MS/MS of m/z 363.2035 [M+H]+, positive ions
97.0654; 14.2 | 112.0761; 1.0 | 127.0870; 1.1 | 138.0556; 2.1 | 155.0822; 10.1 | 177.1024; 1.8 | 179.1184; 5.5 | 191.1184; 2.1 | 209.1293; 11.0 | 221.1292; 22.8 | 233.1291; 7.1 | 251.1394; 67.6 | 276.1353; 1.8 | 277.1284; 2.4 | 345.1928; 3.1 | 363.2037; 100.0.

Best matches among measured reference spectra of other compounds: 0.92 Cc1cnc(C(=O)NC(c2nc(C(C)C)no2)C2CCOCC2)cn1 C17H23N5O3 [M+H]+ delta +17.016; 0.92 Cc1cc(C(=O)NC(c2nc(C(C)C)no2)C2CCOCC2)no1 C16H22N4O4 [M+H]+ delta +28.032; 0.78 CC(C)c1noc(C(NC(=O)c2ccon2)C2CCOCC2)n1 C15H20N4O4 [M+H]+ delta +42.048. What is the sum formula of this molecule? C18H26N4O4. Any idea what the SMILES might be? CC(C)c1noc(C(NC(=O)c2cc(C(C)C)on2)C2CCOCC2)n1. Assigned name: N-[(oxan-4-yl)[3-(propan-2-yl)-1,2,4-oxadiazol-5-yl]methyl]-5-(propan-2-yl)-1,2-oxazole-3-carboxamide. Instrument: Bruker timsTOF Pro 2. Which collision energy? 20 eV. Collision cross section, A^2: 192.3.
